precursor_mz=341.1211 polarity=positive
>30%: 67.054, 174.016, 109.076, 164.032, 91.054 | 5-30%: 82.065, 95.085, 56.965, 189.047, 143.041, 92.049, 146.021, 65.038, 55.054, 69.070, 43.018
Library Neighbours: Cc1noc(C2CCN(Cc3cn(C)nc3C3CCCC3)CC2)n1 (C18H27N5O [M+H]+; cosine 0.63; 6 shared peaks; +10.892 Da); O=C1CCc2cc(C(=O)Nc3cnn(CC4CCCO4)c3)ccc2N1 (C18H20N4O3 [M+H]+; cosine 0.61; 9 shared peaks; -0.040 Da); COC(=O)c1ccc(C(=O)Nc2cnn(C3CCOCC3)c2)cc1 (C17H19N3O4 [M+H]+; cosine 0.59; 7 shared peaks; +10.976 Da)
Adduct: [M+H]+
Formula: C15H15F3N4O2
Rdbe: 9
Groups: amide, pyridine, trifluoromethyl
Smiles: Cc1nc(C2(NC(=O)c3ccc(C(F)(F)F)nc3)CCCC2)no1
Instrument: Orbitrap ID-X
Collision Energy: 60% (normalized)
